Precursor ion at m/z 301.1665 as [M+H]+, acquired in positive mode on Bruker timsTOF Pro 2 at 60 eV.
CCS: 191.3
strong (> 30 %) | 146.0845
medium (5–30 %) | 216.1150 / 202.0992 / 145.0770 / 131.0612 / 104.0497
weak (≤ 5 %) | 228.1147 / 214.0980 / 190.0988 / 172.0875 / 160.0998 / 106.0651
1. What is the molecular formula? C16H20N4O2
2. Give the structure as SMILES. CCN(C(=O)c1ccc2nc(C)n(C)c2c1)C1CCNC1=O
